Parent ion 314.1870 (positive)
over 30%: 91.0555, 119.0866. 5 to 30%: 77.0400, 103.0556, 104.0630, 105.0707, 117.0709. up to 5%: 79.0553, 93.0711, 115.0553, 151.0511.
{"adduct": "[M+H]+", "candidate_formulas": "C18H23N3O2 (+2.2 ppm), C16H28NO3P (-3.1 ppm), C13H21F2N7 (-9.3 ppm); 25 CHNOPSFCl formulas within 10 ppm", "formula": "C18H23N3O2", "fragments": "119.0866 C9H11+; 117.0709 C9H9+; 91.0555 C7H7+", "diagnostic_ions": "91.0555 = benzyl/tropylium, 77.0400 = phenyl", "rdbe": "9", "groups": "amide; benzene ring", "smiles": "Cc1ccc(CC(C)NC(=O)c2c(C)c(C)n[nH]c2=O)c(C)c1", "instrument": "Bruker timsTOF Pro 2", "collision_energy": "60 eV", "ccs": "171.8"}
